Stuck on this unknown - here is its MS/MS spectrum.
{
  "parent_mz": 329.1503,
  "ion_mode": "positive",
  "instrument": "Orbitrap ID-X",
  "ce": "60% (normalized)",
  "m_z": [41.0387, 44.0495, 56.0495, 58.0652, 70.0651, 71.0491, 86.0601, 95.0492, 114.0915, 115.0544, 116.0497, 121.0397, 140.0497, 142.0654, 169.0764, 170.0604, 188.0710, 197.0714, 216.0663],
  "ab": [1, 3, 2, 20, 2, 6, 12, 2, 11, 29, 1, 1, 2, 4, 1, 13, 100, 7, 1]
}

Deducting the [M+H]+ adduct from the precursor gives 329.1503 - 1.0073 = 328.1430 Da.
Against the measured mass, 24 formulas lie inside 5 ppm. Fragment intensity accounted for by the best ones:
C11H20N8O2S +0.1 ppm, 89%
C9H22FN6O4P +1.8 ppm, 86%
C18H20N2O4 +2.2 ppm, 100%
C9H25N6O3PS -4.9 ppm, 82%
Anyone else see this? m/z 197.0714 fits C12H9N2O+ from C18H20N2O4 but nothing from C11H20N8O2S.
Final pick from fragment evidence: C18H20N2O4, at +2.2 ppm, RDBE 10.
Can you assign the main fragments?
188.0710 C11H10NO2+, loss of C7H11NO2
170.0604 C11H8NO+, loss of C7H13NO3
114.0915 C6H12NO+, loss of C12H9NO3
86.0601 C4H8NO+, loss of C14H13NO3
58.0652 C3H8N+, loss of C15H13NO4
Correct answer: C1(CCO)COCCN1C(=O)c1cc(Oc2ccccc2)ccn1 with formula C18H20N2O4
